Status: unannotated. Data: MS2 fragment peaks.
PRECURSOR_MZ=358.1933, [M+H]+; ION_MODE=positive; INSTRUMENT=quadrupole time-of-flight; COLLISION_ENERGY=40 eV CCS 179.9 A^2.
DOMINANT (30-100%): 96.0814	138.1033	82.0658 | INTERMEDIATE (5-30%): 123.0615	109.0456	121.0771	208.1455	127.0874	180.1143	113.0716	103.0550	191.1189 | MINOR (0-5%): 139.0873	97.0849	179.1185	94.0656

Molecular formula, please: C20H24FN3O2. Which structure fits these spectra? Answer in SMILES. CC(C)c1nnc(C23CCC2CCN3C(=O)CCc2ccc(F)cc2)o1.
